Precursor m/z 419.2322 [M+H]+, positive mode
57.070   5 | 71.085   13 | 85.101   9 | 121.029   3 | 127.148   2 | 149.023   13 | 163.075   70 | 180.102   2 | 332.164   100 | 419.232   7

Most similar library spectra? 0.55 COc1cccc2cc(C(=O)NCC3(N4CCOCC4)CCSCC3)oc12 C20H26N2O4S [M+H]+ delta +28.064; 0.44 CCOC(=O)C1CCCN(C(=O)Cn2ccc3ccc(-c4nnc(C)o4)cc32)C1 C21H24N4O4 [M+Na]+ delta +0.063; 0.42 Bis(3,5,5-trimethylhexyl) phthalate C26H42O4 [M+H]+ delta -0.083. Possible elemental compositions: C26H30N2O3 (-1.7 ppm), C11H34N10O3S2 (-1.8 ppm), C13H35ClN8O3S (+1.9 ppm), C12H35N8O4PS (+2.3 ppm), C14H33F2N6O4P (-4.7 ppm); 43 CHNOPSFCl formulas within 5 ppm. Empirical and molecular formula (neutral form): C26H30N2O3. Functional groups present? amide, tertiary amine, benzene ring, morpholine. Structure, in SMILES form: CC(C)Oc1ccc(C(=O)NCC(c2cccc3ccccc23)N2CCOCC2)cc1. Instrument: Orbitrap ID-X. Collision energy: NCE 20%.
